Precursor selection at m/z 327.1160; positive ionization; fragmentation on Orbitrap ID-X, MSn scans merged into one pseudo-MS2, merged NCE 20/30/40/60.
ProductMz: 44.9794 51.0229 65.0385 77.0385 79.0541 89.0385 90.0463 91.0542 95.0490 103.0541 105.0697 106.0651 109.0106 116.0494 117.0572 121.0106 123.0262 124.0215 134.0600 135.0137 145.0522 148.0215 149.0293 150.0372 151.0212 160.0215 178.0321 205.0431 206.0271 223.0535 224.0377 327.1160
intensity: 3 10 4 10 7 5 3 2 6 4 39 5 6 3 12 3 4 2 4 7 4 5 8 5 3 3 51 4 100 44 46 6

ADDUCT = [M+H]+
FORMULA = C18H18N2O2S
FRAGMENTS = 223.0535 C10H11N2O2S+, 206.0271 C10H8NO2S+, 178.0321 C9H8NOS+
DIAGNOSTIC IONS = 77.0385 = phenyl
SMILES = Cc1sc2ccn(C)c(=O)c2c1C(=O)NC(C)c1ccccc1
NAME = 2,5-DIMETHYL-4-OXO-N-(1-PHENYLETHYL)-4H,5H-THIENO[3,2-C]PYRIDINE-3-CARBOXAMIDE
